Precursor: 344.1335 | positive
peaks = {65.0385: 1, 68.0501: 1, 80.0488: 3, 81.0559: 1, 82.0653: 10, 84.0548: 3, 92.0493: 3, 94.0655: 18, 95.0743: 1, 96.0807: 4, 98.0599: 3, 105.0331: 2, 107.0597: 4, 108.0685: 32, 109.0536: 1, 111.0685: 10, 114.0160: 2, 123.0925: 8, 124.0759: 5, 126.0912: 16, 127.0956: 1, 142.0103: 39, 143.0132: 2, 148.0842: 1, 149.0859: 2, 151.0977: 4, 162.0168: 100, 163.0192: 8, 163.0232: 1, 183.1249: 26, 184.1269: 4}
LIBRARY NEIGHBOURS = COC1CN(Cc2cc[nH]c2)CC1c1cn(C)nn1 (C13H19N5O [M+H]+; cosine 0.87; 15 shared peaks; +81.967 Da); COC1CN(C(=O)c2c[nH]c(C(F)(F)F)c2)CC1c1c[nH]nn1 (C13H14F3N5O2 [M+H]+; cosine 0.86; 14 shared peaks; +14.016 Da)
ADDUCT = [M+H]+
FORMULA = C14H16F3N5O2
FRAGMENTS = 162.0168 C6H3F3NO+; 142.0103 C6H2F2NO+; 82.0653 C5H8N+
RDBE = 8
SMILES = COC1CN(C(=O)c2c[nH]c(C(F)(F)F)c2)CC1c1cn(C)nn1
INSTRUMENT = Bruker timsTOF Pro 2
COLLISION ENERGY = 40 eV
CCS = 175.6
